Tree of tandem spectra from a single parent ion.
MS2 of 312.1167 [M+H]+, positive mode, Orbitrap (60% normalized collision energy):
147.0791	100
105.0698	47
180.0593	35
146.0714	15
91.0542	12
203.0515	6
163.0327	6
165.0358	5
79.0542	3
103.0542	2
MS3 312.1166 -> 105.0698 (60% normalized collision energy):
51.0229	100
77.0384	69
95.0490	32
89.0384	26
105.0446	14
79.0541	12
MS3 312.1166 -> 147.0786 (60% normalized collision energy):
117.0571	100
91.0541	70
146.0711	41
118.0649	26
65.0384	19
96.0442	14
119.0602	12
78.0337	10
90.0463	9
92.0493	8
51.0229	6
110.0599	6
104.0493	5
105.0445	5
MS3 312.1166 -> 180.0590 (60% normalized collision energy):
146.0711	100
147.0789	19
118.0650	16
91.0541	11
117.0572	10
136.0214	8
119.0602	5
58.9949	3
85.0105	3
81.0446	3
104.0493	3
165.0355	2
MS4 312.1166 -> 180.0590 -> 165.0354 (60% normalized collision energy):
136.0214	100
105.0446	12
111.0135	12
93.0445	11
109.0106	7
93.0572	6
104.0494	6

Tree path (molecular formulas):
C17H18N3OS+ -(C9H9N3OS)-> C8H9+
C17H18N3OS+ -(C9H8O)-> C8H10N3S+ -(CH3)-> C7H7N3S+
Which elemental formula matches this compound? C17H17N3OS. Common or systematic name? N-[2-METHYL-5-(1H-PYRAZOL-5-YL)THIOPHEN-3-YL]-3-PHENYLPROPANAMIDE. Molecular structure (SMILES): [nH]1nccc1-c1cc(NC(=O)CCc2ccccc2)c(C)s1.
